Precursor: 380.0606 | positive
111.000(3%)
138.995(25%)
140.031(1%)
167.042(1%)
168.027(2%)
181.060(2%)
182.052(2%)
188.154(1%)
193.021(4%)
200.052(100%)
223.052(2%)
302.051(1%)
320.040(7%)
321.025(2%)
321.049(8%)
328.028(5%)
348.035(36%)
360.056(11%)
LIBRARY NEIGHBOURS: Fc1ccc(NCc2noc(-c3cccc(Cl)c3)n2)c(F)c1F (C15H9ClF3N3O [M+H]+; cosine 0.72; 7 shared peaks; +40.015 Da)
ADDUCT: [M+H]+
CANDIDATE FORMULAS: C17H12ClF2N3O3 (-0.5 ppm), C13H10F5N5OS (+1.9 ppm), C23H10ClN3O (+5.5 ppm); 158 CHNOPSFCl formulas within 10 ppm
FORMULA: C17H12ClF2N3O3
SMILES: COC(=O)c1cc(NCc2noc(-c3cccc(Cl)c3)n2)c(F)cc1F
NAME: methyl 5-({[5-(3-chlorophenyl)-1,2,4-oxadiazol-3-yl]methyl}amino)-2,4-difluorobenzoate
INSTRUMENT: Bruker timsTOF Pro 2
COLLISION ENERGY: 20 eV
CCS: 257.5
